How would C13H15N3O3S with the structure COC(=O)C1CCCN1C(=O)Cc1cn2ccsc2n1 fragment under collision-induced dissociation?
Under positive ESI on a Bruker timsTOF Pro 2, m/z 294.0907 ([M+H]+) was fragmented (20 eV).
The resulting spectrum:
moz = [130.0868,137.0175,165.0125,234.0701,262.0660,294.0912];
int = [16,19,38,69,10,100];
assignment = ["C6H12NO2+","C6H5N2S+","C7H5N2OS+","C11H12N3OS+","C12H12N3O2S+","C13H16N3O3S+"]
